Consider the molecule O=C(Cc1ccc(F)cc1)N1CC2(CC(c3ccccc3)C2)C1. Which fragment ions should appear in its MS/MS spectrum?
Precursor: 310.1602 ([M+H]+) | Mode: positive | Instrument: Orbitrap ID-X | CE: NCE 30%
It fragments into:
# S [>30%]
91.0541 [C7H7+]	109.0447 [C7H6F+]	129.0697 [C10H9+]	157.1011 [C12H13+]	310.1600 [C20H21FNO+]
# M [5-30%]
79.0541 [C6H7+]	115.0541 [C9H7+]	174.1278 [C12H16N+]
